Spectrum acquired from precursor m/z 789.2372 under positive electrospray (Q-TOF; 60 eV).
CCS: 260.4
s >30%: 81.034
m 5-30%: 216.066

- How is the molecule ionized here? [2M+H]+
- Exact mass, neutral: 394.1140
- Candidate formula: C19H17F3N2O4
- Annotated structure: O=C(c1ccc(CN2C(=O)CCC2=O)cc1)N(Cc1ccco1)CC(F)(F)F
